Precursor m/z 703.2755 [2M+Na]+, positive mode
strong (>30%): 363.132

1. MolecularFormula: C19H20N2O4
2. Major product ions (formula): 363.132 C19H20N2NaO4+
3. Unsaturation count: 11
4. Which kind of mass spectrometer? Bruker timsTOF Pro 2
5. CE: 20 eV
6. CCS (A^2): 296.1
